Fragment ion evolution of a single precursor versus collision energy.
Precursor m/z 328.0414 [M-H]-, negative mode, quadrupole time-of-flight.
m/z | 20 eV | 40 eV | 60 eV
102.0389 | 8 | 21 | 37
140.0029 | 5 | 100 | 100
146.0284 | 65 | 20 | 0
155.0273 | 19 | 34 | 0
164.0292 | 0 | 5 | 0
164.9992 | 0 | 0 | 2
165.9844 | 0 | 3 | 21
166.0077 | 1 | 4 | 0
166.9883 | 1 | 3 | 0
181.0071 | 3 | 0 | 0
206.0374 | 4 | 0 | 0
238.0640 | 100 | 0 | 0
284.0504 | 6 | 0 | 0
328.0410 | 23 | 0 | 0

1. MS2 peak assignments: 238.0640 C12H13ClNO2-; 165.9844 C8H3ClO2-; 155.0273 C8H8ClO-; 146.0284 C5H8NO2S-; 102.0389 C4H8NS-
2. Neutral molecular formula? C14H16ClNO4S
3. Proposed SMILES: COc1ccc(Cl)cc1CC(=O)NC1(C(=O)O)CCSC1
4. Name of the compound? 3-[2-(5-chloro-2-methoxyphenyl)acetamido]thiolane-3-carboxylic acid
